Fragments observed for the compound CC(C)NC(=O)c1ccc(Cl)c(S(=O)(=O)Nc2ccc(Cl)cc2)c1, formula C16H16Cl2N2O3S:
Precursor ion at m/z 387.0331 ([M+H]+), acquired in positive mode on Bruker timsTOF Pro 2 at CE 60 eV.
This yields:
{"ions": [[72.9841, 58], [90.0338, 116, "C6H4N+"], [91.0412, 98, "C6H5N+"], [92.0492, 65, "C6H6N+"], [98.9998, 1000], [109.9920, 112], [112.0074, 88], [126.0108, 893, "C6H5ClN+"], [127.0187, 894], [137.9872, 335], [140.9911, 69], [155.0137, 321], [167.0729, 51]]}
Ion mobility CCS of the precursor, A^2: 185.0
